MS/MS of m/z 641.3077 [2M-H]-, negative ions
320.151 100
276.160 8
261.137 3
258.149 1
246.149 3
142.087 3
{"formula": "C17H23NO5", "fragments": "320.151 C17H22NO5-, 276.160 C16H22NO3-, 246.149 C15H20NO2-", "smiles": "COc1cc(C(=O)O)ccc1CCNC(=O)C1CCOC(C)C1", "instrument": "Bruker timsTOF Pro 2", "collision_energy": "20/40/60 eV combined", "ccs": "262.8"}
